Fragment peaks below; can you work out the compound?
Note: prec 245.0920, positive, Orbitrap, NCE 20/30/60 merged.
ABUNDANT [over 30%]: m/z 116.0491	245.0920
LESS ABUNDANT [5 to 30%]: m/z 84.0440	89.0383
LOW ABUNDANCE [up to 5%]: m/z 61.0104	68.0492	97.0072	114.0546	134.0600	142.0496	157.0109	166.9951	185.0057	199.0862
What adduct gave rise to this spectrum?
[M+H]+
Q: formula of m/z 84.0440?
C4H6NO+
Determine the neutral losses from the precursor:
C5H7NO3 (pyroglutamic acid) to 116.0491
Which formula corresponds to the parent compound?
C13H12N2O3
Double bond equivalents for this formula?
9
Contained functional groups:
carboxylic acid, lactam, nitrile, benzene ring
Translate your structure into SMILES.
c1(C#N)cccc(CN2C(=O)CCC2C(=O)O)c1
